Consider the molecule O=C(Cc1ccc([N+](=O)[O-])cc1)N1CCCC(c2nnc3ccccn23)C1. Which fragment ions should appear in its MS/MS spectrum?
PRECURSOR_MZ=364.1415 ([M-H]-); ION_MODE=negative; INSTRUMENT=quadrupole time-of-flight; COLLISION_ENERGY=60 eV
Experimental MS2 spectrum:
* 91.030 -> 32;
* 92.051 -> 6 "C6H6N-";
* 103.030 -> 4 "C6H3N2-";
* 104.027 -> 13;
* 116.027 -> 5 "C6H2N3-";
* 118.029 -> 3 "C7H4NO-";
* 118.041 -> 6 "C6H4N3-";
* 132.022 -> 62;
* 132.057 -> 20 "C7H6N3-";
* 136.041 -> 100 "C7H6NO2-";
* 162.020 -> 83 "C8H4NO3-"
CCS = 192.1
